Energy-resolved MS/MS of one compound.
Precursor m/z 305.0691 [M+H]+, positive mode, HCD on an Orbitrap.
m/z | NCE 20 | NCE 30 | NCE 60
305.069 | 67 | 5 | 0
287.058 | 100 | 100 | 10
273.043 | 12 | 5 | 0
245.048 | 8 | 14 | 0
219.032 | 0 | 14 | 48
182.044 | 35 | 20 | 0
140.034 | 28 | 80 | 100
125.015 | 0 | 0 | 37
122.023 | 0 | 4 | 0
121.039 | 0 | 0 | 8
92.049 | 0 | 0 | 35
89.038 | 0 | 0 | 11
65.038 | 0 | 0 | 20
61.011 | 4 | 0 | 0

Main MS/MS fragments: 287.058 C15H12ClN2O2+, 273.043 C14H10ClN2O2+, 245.048 C13H10ClN2O+, 125.015 C7H6Cl+, 92.049 C6H6N+, 89.038 C7H5+. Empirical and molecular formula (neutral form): C15H13ClN2O3. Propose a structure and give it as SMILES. Cc1ccc(NC(=O)c2cccc(C(=O)OC)n2)cc1Cl.
